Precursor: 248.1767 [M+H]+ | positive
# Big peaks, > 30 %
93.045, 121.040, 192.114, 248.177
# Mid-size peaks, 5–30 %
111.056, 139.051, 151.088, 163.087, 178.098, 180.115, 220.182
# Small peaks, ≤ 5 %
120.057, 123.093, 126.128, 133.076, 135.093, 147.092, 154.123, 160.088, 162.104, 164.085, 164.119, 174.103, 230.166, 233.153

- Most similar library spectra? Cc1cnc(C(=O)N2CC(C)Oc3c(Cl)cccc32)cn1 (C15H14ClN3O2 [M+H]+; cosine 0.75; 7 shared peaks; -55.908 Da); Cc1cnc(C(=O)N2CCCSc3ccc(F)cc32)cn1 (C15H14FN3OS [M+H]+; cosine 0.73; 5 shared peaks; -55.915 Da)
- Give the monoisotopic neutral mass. 247.1685
- Candidate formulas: C11H22FN3O2 (-0.7 ppm), C12H26NO2P (-2.8 ppm), C13H26ClNO (-3.5 ppm), C14H21N3O (+3.9 ppm), C11H25N3OS (-9.7 ppm)
- What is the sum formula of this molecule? C14H21N3O
- Main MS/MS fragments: 192.114 C10H14N3O+, 121.040 C6H5N2O+, 93.045 C5H5N2+
- Substructures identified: amide
- Structural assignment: Cc1cnc(C(=O)N(CCC(C)C)C2CC2)cn1
- MS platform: Bruker timsTOF Pro 2
- Which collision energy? 20 eV
- Collision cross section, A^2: 159.0
